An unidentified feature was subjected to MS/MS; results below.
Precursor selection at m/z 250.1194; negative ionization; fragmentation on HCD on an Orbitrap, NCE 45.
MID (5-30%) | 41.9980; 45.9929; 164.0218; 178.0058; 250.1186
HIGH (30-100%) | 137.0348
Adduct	[M-H]-
Neutral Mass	251.1270
Precursor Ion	C12H16N3O3-
Fragments	164.0218 C7H4N2O3-, 137.0348 C6H5N2O2-, 45.9929 NO2-, 41.9980 CNO-
Diagnostic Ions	41.9980 = cyanate
Formula	C12H17N3O3
Rdbe	6
Class	Organic acids and derivatives > Carboxylic acids and derivatives
Groups	amide; primary amine; nitro; benzene ring
Smiles	c1cc([N+](=O)[O-])ccc1NC(=O)C(N)CC(C)C
